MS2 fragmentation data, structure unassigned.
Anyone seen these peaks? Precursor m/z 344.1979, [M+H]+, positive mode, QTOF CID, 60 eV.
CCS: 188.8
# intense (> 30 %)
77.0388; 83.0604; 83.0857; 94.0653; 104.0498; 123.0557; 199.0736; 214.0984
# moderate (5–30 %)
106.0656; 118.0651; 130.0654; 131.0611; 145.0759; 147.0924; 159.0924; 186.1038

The [M+H]+ assignment implies a neutral mass of 344.1979 - 1.0073 = 343.1906 Da.
Accurate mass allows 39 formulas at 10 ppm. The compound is C19H25N3O3 (+3.0 ppm, 9 rings plus double bonds).
Candidate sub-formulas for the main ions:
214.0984 C12H12N3O+, loss of C7H14O2
94.0653 C6H8N+, loss of C13H18N2O3
83.0857 C6H11+, loss of C13H15N3O3
83.0604 C4H7N2+, loss of C15H19NO3
77.0388 C6H5+, loss of C13H21N3O3; phenyl
Top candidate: 2-(cyclohexyloxy)-N-(1,5-dimethyl-3-oxo-2-phenyl-2,3-dihydro-1H-pyrazol-4-yl)acetamide, C19H25N3O3, SMILES Cc1c(NC(=O)COC2CCCCC2)c(=O)n(-c2ccccc2)n1C
Similar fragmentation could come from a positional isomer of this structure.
